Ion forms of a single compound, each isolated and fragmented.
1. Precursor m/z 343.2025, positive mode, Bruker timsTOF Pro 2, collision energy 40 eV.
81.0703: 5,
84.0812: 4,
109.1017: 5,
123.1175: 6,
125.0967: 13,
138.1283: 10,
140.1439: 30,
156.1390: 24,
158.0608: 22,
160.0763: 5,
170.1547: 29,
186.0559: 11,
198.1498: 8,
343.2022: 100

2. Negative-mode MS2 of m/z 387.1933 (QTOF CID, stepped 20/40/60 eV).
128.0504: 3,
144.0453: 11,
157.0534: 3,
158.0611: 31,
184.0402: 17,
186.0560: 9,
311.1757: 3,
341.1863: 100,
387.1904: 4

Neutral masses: 342.1952 from 343.2025 as [M+H]+, 342.1951 from 387.1933 as [M+HCOO]-.
1. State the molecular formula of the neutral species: C20H26N2O3
2. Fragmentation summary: from the [M+HCOO]- precursor, 341.1863 C20H25N2O3-; 186.0560 C11H8NO2-; 184.0402 C11H6NO2-; 158.0611 C10H8NO-; 144.0453 C9H6NO-
3. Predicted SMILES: CC(C)C1(CO)CCCN(C(=O)Cn2ccc(=O)c3ccccc32)C1
4. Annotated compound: 1-{2-[3-(hydroxymethyl)-3-(propan-2-yl)piperidin-1-yl]-2-oxoethyl}-1,4-dihydroquinolin-4-one
